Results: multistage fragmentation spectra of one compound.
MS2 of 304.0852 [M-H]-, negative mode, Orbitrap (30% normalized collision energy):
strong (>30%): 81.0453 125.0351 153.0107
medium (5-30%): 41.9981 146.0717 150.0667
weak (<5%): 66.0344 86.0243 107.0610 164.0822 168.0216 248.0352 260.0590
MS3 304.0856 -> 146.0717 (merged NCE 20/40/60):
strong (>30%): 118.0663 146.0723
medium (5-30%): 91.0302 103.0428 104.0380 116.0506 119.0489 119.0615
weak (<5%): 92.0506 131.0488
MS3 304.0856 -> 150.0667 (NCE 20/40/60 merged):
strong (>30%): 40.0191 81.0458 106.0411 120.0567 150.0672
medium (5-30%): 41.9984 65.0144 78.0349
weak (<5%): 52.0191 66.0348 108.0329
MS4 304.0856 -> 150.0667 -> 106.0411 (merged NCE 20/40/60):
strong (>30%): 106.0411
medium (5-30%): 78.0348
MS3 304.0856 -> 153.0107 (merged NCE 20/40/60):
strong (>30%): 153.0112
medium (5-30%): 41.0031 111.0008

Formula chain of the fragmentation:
C15H15ClN3O2- -(C7H7ClO2)-> C8H8N3-
C15H15ClN3O2- -(C8H7ClO)-> C7H8N3O- -(C2H4O)-> C5H4N3-
C15H15ClN3O2- -(C7H9N3O)-> C8H6ClO-
Q: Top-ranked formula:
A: C15H16ClN3O2
Q: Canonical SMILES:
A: Cc1cc(C(=O)N2CCOC(c3ccc(Cl)cc3)C2)n[nH]1
